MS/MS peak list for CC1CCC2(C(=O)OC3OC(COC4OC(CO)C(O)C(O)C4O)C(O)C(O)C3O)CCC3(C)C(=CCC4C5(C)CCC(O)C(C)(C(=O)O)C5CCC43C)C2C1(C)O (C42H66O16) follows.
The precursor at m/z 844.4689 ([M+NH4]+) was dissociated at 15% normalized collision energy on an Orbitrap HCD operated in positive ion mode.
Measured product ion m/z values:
503.3368 100
467.3160 29
485.3266 18
457.3315 7
421.3103 4
439.3200 3
325.1130 3
